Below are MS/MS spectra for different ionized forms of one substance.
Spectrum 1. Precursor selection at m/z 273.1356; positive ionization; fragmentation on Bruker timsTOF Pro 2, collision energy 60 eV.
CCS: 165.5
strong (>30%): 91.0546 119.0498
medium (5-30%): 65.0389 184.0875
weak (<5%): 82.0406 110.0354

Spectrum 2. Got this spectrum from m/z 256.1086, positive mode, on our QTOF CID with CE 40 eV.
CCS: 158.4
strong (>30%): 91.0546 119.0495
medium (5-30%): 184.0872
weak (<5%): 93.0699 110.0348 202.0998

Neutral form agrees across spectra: 272.1283 from 273.1356 as [M+H]+; 272.1279 from 256.1086 as [M+H-NH3]+.
formula: C14H16N4O2
fragments: from the [M+H-NH3]+ precursor, 184.0872 C11H10N3+, 119.0495 C8H7O+, 110.0348 C4H4N3O+, 91.0546 C7H7+
smiles: C(N)(=O)CCn1ccc(NC(=O)c2ccc(C)cc2)n1
name: N-[1-(2-carbamoylethyl)-1H-pyrazol-3-yl]-4-methylbenzamide
